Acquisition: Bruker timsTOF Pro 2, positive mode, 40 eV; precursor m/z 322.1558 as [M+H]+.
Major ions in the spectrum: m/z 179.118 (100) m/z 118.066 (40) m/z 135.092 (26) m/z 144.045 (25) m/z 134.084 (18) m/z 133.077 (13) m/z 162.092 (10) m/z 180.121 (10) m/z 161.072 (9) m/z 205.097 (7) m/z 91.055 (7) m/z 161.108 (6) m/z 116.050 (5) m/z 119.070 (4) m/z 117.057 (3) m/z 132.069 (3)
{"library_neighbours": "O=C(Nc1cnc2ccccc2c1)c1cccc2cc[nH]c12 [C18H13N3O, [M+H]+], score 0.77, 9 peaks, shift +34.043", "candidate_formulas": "C13H24ClF4NO (+0.8 ppm), C11H21ClFN7O (+1.6 ppm), C19H19N3O2 (+2.5 ppm), C16H23ClF3N (+4.4 ppm); 33 CHNOPSFCl formulas within 10 ppm", "formula": "C19H19N3O2", "fragments": "179.118 C10H15N2O+, 135.092 C8H11N2+, 118.066 C8H8N+", "smiles": "O=C(Nc1cccc(N2CCOCC2)c1)c1cc2ccccc2[nH]1", "name": "N-[3-(morpholin-4-yl)phenyl]-1H-indole-2-carboxamide"}
